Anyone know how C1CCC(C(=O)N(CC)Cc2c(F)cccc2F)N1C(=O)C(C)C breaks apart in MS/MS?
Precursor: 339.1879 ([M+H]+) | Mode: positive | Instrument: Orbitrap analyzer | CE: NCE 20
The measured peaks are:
(140.1069,100) = C8H14NO+;
(168.1020,70) = C9H14NO2+;
(70.0649,69) = C4H8N+
